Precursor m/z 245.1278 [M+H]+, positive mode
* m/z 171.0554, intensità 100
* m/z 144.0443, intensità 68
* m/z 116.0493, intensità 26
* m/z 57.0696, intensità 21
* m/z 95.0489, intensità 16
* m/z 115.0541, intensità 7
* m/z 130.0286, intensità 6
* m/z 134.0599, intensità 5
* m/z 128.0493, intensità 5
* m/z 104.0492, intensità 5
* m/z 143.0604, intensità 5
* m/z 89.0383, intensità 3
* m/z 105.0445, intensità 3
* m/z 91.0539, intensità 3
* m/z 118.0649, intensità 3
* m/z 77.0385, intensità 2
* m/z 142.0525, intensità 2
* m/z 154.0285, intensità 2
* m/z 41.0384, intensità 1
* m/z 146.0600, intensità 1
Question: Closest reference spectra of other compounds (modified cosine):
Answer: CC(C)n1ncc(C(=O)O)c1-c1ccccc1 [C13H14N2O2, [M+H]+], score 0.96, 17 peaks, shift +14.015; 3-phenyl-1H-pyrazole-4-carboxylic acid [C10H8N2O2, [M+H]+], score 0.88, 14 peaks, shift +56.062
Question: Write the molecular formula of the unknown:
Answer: C14H16N2O2
Question: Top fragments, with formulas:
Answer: 171.0554 C10H7N2O+, 143.0604 C9H7N2+, 134.0599 C8H8NO+, 130.0286 C8H4NO+, 128.0493 C9H6N+, 105.0445 C6H5N2+, 104.0492 C7H6N+, 57.0696 C4H9+
Question: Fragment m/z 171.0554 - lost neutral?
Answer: C4H10O
Question: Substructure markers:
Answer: 77.0385 = phenyl; 57.0696 = butyl cation
Question: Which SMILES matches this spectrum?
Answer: CC(C)(C)n1ncc(C(=O)O)c1-c1ccccc1
Question: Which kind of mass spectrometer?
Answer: Orbitrap ID-X
Question: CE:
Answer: NCE 60
